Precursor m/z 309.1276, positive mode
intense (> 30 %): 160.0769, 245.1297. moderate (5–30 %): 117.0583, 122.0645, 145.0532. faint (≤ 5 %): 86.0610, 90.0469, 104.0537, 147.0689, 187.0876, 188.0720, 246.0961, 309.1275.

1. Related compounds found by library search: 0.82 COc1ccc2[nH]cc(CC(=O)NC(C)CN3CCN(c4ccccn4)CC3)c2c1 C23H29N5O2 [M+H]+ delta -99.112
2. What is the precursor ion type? [M+H]+
3. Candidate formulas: C15H20N2O3S (+2.8 ppm), C14H25ClO3S (-3.1 ppm), C16H13FN6 (+5.7 ppm), C15H20F4S (-6.0 ppm), C17H18F2O3 (-6.7 ppm); 41 CHNOPSFCl formulas within 10 ppm
4. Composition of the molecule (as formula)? C15H20N2O3S
5. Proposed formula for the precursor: C15H21N2O3S+
6. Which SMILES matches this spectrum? COc1ccc2[nH]cc(CC(=O)NC(C)CS(C)=O)c2c1
7. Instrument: Bruker timsTOF Pro 2
8. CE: stepped 20/40/60 eV
9. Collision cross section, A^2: 168.8
